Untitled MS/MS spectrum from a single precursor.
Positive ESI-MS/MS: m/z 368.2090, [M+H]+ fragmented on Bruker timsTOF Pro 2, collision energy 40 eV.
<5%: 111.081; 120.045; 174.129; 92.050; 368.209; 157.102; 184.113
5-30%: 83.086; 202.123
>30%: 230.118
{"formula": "C20H25N5O2", "smiles": "CN(C)c1ncncc1NC(=O)c1cccc(NC(=O)C2CCCCC2)c1"}
